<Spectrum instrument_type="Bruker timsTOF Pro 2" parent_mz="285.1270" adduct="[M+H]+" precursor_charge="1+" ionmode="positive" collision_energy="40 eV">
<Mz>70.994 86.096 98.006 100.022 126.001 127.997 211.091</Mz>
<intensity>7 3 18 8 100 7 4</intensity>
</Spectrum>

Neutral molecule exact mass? 284.1195. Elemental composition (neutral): C13H20N2O3S. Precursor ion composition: C13H21N2O3S+. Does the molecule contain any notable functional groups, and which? ester, amide, thiazole. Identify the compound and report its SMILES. C(=O)(NC(C)(C(=O)OCC)C(C)C)c1scnc1C.
